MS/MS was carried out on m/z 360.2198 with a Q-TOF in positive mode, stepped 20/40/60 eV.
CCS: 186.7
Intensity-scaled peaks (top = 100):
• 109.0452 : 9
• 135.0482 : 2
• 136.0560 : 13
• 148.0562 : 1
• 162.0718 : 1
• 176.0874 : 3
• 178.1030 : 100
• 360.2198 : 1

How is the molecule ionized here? [M+H]+. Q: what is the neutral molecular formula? C19H26FN5O. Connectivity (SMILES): OC1CC(c2nnc[nH]2)CC1CNCc1c(F)cccc1N1CCCC1.
